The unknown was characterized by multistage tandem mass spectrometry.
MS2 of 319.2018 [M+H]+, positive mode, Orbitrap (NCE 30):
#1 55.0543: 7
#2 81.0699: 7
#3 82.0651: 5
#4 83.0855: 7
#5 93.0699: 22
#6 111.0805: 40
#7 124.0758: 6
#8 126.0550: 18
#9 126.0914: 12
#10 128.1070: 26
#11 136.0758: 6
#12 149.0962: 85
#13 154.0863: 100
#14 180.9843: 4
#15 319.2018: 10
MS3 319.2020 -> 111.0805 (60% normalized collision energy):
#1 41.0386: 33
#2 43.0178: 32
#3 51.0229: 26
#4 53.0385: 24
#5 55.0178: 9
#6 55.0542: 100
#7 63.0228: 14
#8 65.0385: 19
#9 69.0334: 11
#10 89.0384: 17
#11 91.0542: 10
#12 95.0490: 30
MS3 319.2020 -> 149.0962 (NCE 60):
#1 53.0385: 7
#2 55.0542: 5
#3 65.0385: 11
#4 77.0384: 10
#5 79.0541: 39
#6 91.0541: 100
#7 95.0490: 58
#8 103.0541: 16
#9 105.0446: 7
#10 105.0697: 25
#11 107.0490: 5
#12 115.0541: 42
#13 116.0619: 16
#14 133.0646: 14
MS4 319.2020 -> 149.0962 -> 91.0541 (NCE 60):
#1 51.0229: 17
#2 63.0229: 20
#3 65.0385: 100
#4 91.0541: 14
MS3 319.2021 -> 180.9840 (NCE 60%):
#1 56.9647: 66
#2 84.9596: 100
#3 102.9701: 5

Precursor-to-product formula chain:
C18H27N2O3+ -(C11H16N2O2)-> C7H11O+
C18H27N2O3+ -(C8H14N2O2)-> C10H13O+ -(C3H6O)-> C7H7+
1. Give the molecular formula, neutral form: C18H26N2O3
2. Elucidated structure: c1c(CCNC(=O)N2CCC3(CCOC3)C2)cc(C)c(O)c1C
